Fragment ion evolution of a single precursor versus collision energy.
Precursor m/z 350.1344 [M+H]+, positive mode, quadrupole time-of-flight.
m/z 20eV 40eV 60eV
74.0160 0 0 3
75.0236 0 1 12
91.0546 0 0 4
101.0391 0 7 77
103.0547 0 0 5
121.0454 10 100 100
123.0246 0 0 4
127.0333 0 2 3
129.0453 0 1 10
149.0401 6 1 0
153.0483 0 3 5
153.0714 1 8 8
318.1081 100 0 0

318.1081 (C16H17FN3OS+) rules the low-energy spectrum, and 121.0454 (C8H6F+) rules the high-energy one.
fragments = 318.1081 C16H17FN3OS+, 121.0454 C8H6F+, 101.0391 C8H5+
formula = C17H20FN3O2S
smiles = COC(C)(C(=O)N1CCN(c2nccs2)CC1)c1ccccc1F
name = 2-(2-fluorophenyl)-2-methoxy-1-[4-(1,3-thiazol-2-yl)piperazin-1-yl]propan-1-one
